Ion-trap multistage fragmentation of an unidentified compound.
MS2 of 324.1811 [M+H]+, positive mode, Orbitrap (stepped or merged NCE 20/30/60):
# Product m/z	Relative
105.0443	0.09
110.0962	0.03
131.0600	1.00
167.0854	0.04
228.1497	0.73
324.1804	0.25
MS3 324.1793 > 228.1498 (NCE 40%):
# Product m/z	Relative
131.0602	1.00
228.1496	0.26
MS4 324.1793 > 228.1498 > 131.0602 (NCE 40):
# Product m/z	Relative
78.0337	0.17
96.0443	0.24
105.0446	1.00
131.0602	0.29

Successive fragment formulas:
C18H22N5O+ -(C4H4N2O)-> C14H18N3+ -(C6H11N)-> C8H7N2+
1. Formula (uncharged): C18H21N5O
2. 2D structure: c1ccn2cc(CN3CCC(COc4cnccn4)CC3)nc2c1
